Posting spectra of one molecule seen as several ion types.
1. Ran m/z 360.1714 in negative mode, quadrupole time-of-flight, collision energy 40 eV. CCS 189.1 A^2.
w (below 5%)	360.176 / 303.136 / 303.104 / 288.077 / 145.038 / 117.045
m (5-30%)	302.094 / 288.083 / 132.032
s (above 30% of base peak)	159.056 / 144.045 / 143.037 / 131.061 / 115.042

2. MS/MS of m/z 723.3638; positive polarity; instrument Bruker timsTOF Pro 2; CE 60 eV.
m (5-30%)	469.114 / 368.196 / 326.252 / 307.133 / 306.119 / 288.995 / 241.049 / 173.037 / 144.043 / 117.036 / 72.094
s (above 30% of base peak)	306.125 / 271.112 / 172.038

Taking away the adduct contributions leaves 361.1787 from 360.1714 as [M-H]-, 361.1783 from 723.3638 as [2M+H]+.
1. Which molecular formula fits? C22H23N3O2
2. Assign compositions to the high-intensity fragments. from the [2M+H]+ precursor, 306.125 C18H16N3O2+; 172.038 C10H6NO2+; 144.043 C9H6NO+
3. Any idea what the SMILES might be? CC(C)(C)N1CCN(C(=O)c2cc3ccccc3c(=O)[nH]2)c2ccccc21
